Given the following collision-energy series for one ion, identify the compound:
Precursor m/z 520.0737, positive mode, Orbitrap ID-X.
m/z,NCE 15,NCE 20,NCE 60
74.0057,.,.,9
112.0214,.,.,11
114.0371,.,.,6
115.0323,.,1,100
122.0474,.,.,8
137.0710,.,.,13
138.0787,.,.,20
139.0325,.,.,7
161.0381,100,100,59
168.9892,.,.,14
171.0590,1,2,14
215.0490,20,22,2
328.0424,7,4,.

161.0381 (C5H9N2O2S+) is most intense at low collision energy but is overtaken by 115.0323 (C4H7N2S+) at high collision energy.
{"adduct": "[M+H]+", "fragments": "161.0381 C5H9N2O2S+; 115.0323 C4H7N2S+; 112.0214 C5H6NS+", "formula": "C16H21N7O7S3", "class": "Beta lactams", "smiles": "COC1(NC(=O)CSCC(N)C(=O)O)C(=O)N2C(C(=O)O)=C(CSc3nnnn3C)CSC21", "name": "Cefminox"}
